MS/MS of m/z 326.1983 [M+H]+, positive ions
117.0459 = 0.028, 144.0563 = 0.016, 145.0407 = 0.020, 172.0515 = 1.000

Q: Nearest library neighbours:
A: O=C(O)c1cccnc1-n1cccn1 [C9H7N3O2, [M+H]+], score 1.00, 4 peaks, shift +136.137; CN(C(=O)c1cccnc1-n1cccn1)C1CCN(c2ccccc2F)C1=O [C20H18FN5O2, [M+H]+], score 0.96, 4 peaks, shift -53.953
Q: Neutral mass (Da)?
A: 325.1903
Q: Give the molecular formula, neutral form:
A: C18H23N5O
Q: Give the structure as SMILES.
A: O=C(c1cccnc1-n1cccn1)N1CCN(C2CCCC2)CC1
Q: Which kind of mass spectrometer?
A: Bruker timsTOF Pro 2
Q: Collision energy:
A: 40 eV
Q: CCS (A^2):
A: 172.5
